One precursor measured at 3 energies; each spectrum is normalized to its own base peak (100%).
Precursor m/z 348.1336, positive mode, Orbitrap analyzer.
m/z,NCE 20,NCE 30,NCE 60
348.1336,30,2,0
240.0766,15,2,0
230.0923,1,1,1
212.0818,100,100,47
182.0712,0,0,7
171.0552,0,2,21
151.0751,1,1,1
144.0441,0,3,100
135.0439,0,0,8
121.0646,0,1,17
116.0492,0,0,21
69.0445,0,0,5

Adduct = [M+H]+
Fragments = 240.0766 C13H10N3O2+, 212.0818 C12H10N3O+, 121.0646 C8H9O+, 116.0492 C8H6N+
Formula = C20H17N3O3
Smiles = COc1ccc(C(=O)Cn2c(-c3nnc(C)o3)cc3ccccc32)cc1
